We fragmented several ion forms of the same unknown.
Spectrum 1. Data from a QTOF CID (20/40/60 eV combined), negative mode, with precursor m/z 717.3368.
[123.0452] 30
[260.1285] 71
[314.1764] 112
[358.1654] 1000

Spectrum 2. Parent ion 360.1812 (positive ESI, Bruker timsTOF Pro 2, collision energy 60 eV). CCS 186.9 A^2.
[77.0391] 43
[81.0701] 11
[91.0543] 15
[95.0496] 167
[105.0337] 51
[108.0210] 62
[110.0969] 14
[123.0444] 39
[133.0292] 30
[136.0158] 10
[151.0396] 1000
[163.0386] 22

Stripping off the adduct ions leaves 359.1720 from 717.3368 as [2M-H]-, 359.1739 from 360.1812 as [M+H]+.
Formula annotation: C20H25NO5. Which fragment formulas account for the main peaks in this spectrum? from the [M+H]+ precursor, 151.0396 C8H7O3+, 108.0210 C6H4O2+, 105.0337 C7H5O+, 95.0496 C6H7O+, 77.0391 C6H5+. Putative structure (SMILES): COc1ccc(C(=O)N2CC(C(=O)O)C(C3CC3)C2)c(OCC2CC2)c1.
